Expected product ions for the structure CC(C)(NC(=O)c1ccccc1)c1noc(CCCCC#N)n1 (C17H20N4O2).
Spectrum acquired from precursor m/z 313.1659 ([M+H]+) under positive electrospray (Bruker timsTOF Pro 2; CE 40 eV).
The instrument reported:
[105.034,100] = C7H5O+,[77.039,31] = C6H5+
[122.060,6] = C7H8NO+,[82.066,3] = C5H8N+
[79.055,3] = C6H7+
